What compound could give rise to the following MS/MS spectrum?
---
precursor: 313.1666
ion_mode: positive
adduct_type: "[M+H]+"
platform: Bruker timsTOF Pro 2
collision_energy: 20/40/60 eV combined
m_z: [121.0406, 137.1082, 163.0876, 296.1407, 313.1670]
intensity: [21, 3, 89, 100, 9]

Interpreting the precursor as [M+H]+ gives M = 313.1666 - 1.0073, i.e. 312.1593 Da.
31 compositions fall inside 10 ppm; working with C17H20N4O2 (+2.2 ppm; RDBE 10).
Reading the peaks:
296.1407 C17H18N3O2+, loss of ammonia (H3N)
163.0876 C9H11N2O+, loss of C8H10N2O
121.0406 C6H5N2O+, loss of C11H16N2O
We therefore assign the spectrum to Cc1ccc(C(N)=O)cc1NC(=O)c1cnn2c1CC(C)CC2, a compound of formula C17H20N4O2.
